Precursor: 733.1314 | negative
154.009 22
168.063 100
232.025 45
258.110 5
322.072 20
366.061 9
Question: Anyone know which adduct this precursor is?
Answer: [2M-H]-
Question: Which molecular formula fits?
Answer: C17H15F2NO4S
Question: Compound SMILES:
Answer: Cc1ccc(S(=O)(=O)N2CCCc3c(F)cc(F)cc32)cc1C(=O)O
Question: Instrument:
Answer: Bruker timsTOF Pro 2
Question: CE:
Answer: 60 eV
Question: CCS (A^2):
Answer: 245.6
